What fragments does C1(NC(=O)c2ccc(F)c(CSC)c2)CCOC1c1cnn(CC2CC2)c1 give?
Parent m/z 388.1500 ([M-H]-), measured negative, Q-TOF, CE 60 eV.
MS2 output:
Abundant (> 30 %) | 140.0105 [C7H5FS-]
Less abundant (5–30 %) | 121.0759 [C7H9N2-]	108.0392 [C7H5F-]	120.0026	155.0332 [C8H8FS-]	109.0493	109.0445
Low abundance (≤ 5 %) | 232.1105 [C12H14N3O2-]
CCS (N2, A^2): 201.2
